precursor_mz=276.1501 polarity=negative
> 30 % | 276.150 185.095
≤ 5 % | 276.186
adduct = [M-H]-
candidate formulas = C8H17F2N9 (-0.4 ppm), C10H23N5O2S (+0.5 ppm), C10H20F5N3 (-1.3 ppm), C18H19N3 (-1.9 ppm)
formula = C18H19N3
groups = aniline nitrogen, benzene ring, imidazole
smiles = Cc1nc(-c2cccc(NCc3ccccc3)c2)[nH]c1C
instrument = Orbitrap ID-X
collision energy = NCE 20
